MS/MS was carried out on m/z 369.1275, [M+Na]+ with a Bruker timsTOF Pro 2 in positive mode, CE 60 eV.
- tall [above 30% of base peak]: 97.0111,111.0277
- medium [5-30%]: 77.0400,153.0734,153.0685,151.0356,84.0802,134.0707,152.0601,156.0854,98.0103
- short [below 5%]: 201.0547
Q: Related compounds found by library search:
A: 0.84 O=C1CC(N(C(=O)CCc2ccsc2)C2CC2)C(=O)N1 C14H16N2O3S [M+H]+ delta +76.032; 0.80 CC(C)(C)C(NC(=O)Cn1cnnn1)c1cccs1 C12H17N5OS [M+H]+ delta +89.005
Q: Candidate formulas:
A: C10H19ClN10O2 (+0.5 ppm), C15H26N2O3S2 (-0.6 ppm), C15H18N6O4 (-1.9 ppm), C9H27N6O2PS2 (+2.4 ppm), C15H29ClF2S2 (+4.5 ppm); 75 CHNOPSFCl formulas within 10 ppm
Q: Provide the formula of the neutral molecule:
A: C15H26N2O3S2
Q: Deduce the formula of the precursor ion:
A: C15H26N2NaO3S2+
Q: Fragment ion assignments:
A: 156.0854 C8H14NS+, 153.0734 C9H13S+, 153.0685 C4H13N2O2S+, 97.0111 C5H5S+, 84.0802 C5H10N+
Q: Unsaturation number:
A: 4
Q: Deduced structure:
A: CC(CCS(C)(=O)=O)NC(=O)NC(c1cccs1)C(C)(C)C
